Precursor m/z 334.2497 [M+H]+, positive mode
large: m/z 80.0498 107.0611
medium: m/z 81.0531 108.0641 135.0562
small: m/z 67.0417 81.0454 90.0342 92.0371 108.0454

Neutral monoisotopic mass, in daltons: 333.2416. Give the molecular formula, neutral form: C19H31N3O2. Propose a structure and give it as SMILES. CCCOC1CCCN(C(=O)c2cnn(C(C)CC)c2C2CC2)C1. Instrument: Bruker timsTOF Pro 2. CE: 60 eV. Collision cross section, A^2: 181.9.
